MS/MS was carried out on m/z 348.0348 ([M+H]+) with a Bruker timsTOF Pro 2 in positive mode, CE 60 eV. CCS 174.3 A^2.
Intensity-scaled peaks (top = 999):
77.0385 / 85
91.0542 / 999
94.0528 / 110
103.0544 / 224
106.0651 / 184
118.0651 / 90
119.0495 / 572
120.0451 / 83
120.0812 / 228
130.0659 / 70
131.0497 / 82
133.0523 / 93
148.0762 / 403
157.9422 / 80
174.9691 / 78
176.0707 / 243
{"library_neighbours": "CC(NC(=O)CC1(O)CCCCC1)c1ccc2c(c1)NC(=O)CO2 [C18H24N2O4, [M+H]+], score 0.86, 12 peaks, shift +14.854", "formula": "C15H14BrN3O2", "fragments": "176.0707 C10H10NO2+; 148.0762 C9H10NO+; 120.0812 C8H10N+; 119.0495 C8H7O+; 91.0542 C7H7+", "diagnostic_ions": "91.0542 = benzyl/tropylium, 77.0385 = phenyl", "smiles": "CC(Nc1ccc(Br)cn1)c1ccc2c(c1)NC(=O)CO2"}
